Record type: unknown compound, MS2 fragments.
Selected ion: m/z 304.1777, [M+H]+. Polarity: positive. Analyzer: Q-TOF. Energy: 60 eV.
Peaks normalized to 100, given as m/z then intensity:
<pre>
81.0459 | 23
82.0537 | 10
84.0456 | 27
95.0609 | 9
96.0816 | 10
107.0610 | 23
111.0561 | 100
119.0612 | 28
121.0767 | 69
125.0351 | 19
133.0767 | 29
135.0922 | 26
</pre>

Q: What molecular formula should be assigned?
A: C15H21N5O2
Q: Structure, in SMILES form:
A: Cc1cc(NC(=O)CN(C)CC2CCc3nccn3C2)no1
